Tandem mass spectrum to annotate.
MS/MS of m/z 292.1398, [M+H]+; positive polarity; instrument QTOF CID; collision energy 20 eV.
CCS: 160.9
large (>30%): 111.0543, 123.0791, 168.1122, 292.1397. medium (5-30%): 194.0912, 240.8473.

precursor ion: C13H18N5O3+
fragments: 194.0912 C9H12N3O2+; 168.1122 C8H14N3O+; 111.0543 C5H7N2O+
formula: C13H17N5O3
rdbe: 8
smiles: O=C(NCc1ccon1)N1CCOC(c2ccnn2C)C1
